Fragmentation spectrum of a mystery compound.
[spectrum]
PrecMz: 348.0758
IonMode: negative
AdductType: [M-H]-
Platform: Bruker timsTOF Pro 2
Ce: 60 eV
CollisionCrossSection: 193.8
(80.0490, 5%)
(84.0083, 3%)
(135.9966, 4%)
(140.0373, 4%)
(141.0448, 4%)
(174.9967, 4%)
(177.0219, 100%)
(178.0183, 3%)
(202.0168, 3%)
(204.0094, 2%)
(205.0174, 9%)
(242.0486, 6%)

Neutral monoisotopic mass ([M-H]-): 348.0758 + 1.0073 = 349.0831 Da
101 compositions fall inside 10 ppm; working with C16H16ClN3O4 (+0.4 ppm; RDBE 10).
Proposed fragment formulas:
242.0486 C13H9ClN3-, loss of C3H6O4
205.0174 C10H6ClN2O-, loss of C6H9NO3
177.0219 C9H6ClN2-, loss of C7H9NO4
141.0448 C9H5N2-, loss of C7H10ClNO4
80.0490 C5H6N-, loss of C11H9ClN2O4
Rough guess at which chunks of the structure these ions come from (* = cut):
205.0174 *C(=O)c1cc(-c2ccc(Cl)cc2)n[nH]1
177.0219 *c1cc(-c2ccc(Cl)cc2)n[nH]1
141.0448 *c1ccc(-c2cc(*)[nH]n2)cc1
What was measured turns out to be O=C(O)CC1CN(C(=O)c2cc(-c3ccc(Cl)cc3)n[nH]2)CCO1, i.e. C16H16ClN3O4.
WARNING: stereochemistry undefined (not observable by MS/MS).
